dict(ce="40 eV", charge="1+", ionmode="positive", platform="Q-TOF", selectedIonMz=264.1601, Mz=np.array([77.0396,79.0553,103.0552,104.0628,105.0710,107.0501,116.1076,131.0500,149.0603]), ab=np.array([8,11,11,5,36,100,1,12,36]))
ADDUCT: [M+H]+
FORMULA: C15H21NO3
SMILES: CC(C)(C)CC(=O)NCc1ccc(CC(=O)O)cc1
